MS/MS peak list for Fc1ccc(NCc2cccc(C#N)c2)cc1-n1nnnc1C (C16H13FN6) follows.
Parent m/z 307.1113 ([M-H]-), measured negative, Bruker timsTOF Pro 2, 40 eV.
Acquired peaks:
m/z	intensità
102.035	9.6
116.038	10.2
130.054	5.8
131.061	5.8
142.041	6.1
143.049	100.0
155.050	7.9
156.057	37.3
163.056	25.5
218.071	2.2
232.089	8.7
257.084	19.9
259.100	20.2
263.074	6.4
Ion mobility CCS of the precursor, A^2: 174.9
